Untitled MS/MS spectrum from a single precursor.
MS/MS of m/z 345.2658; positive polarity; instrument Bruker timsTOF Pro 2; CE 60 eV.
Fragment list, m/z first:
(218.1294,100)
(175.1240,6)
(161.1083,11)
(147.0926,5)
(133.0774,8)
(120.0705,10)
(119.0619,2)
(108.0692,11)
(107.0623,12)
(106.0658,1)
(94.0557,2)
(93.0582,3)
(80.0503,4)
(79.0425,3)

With [M+H]+ as the ion type, we get M = 345.2658 - 1.0073 = 344.2585.
Even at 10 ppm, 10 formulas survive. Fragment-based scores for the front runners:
C20H32N4O +2.6 ppm, 99%
C15H32F4N4 +6.4 ppm, 60%
C13H29FN10 +7.1 ppm, 81%
Formula C20H32N4O matches the most product ion signal (+2.6 ppm, 7 rings plus double bonds).
Assign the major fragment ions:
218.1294 C12H16N3O+, loss of C8H17N
161.1083 C10H13N2+, loss of C10H20N2O
120.0705 C7H8N2+, loss of C13H25N2O
108.0692 C6H8N2+, loss of C14H25N2O
107.0623 C6H7N2+, loss of C14H26N2O
Bond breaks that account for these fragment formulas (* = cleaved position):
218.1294 *C(=O)NCC1CCN(c2ccncc2)CC1
161.1083 *C1CCN(c2ccncc2)CC1
Compound: CC(C)N(CC1CCC1)C(=O)NCC1CCN(c2ccncc2)CC1; Formula: C20H32N4O
Other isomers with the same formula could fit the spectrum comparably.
